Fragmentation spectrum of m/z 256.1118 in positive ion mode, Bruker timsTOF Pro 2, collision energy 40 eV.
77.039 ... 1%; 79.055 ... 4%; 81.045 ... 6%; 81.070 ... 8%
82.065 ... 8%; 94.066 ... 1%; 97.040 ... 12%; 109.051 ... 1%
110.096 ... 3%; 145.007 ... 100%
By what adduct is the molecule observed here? [M+H-CH3OH]+. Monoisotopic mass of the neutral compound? 287.1304. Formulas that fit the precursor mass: C10H15F2N7O (+0.4 ppm), C12H21N3O3S (+1.3 ppm), C12H19ClFN5 (-2.0 ppm), C13H22NO4P (+7.3 ppm); 28 CHNOPSFCl formulas within 10 ppm. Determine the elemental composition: C12H21N3O3S. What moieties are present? methoxy, sulfonamide, pyrazole. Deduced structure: COC1CCC(N(C)S(=O)(=O)c2cnn(C)c2)CC1.
